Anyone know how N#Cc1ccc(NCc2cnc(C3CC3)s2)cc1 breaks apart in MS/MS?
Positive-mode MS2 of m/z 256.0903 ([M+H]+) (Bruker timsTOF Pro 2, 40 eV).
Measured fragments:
M/Z | 85.011 | 93.058 | 98.006 | 104.050 | 106.066 | 111.014 | 124.022 | 126.038 | 131.061 | 138.038 | 139.046
Relative | 47 | 117 | 475 | 58 | 75 | 88 | 351 | 999 | 290 | 92 | 349
Collision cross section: 166.7
